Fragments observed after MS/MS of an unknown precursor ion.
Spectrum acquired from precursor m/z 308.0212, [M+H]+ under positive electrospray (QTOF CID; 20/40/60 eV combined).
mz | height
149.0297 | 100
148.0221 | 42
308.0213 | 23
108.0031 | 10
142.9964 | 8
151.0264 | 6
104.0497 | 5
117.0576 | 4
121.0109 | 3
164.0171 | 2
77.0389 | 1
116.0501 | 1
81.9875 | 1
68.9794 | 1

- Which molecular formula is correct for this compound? C14H10FNO2S2
- Proposed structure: O=S(=O)(Cc1nc2ccccc2s1)c1ccc(F)cc1
